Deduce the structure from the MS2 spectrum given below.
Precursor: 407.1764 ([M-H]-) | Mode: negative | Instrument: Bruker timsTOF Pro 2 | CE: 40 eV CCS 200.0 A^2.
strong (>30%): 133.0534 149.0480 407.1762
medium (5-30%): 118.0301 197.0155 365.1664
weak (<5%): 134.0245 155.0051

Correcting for [M-H]-, the parent compound comes out at 407.1764 + 1.0073 = 408.1837 Da.
Elemental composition C19H28N4O4S (+1.3 ppm, RDBE 8), picked from 116 formulas within 10 ppm.
How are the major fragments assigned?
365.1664 C17H25N4O3S-, loss of ketene (C2H2O)
118.0301 C7H4NO-, loss of C12H23N3O3S
Substructure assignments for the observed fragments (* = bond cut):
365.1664 *Nc1ccc(S(=O)(=O)N2CCN(C(=O)N3CCC(C)CC3)CC2)cc1
118.0301 *C(=O)Nc1ccc(*)cc1
Conclusion: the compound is CC(=O)Nc1ccc(S(=O)(=O)N2CCN(C(=O)N3CCC(C)CC3)CC2)cc1, formula C19H28N4O4S.
